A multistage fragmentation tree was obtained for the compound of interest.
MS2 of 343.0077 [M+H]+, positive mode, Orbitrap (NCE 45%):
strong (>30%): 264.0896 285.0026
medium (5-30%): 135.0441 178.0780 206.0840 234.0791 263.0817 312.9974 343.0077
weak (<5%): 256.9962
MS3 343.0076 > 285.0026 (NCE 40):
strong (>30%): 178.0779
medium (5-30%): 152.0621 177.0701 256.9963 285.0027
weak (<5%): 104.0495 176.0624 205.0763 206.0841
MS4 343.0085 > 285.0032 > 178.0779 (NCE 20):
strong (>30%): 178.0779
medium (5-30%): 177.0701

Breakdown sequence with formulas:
C16H12BrN2O2+ -(C2H2O2)-> C14H10BrN2+
Formula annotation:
C16H11BrN2O2
Which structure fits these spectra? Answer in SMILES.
c1(Br)cccc(-c2cc(-c3ccc4c(c3)OCO4)[nH]n2)c1
